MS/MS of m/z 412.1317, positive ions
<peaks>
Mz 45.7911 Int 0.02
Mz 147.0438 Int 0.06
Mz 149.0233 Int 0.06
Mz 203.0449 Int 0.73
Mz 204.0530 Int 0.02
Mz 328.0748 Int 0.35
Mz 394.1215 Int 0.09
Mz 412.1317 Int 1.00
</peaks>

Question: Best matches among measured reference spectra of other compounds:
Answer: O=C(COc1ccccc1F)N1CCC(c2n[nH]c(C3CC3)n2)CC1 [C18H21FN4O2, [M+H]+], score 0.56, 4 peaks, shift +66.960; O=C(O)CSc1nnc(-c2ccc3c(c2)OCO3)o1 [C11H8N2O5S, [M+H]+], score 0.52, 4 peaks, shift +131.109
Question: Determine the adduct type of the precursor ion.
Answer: [M+H]+
Question: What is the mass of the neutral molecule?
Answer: 411.1253
Question: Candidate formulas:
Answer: C11H19F2N9O4S (-1.1 ppm), C23H22ClNO4 (+1.7 ppm), C21H21N3O4S (-2.1 ppm), C18H31Cl2NOS2 (+4.9 ppm); 93 CHNOPSFCl formulas within 5 ppm
Question: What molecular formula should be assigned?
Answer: C21H21N3O4S
Question: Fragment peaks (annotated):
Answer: 394.1215 C21H20N3O3S+; 328.0748 C16H14N3O3S+; 203.0449 C10H7N2O3+
Question: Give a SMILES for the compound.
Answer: CCCCC(=O)Nc1ccc(SCc2nnc(-c3ccc4c(c3)OCO4)o2)cc1
Question: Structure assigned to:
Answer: N-[4-({[5-(2H-1,3-BENZODIOXOL-5-YL)-1,3,4-OXADIAZOL-2-YL]METHYL}SULFANYL)PHENYL]PENTANAMIDE
Question: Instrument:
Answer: Orbitrap ID-X
Question: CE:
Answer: 20% (normalized)
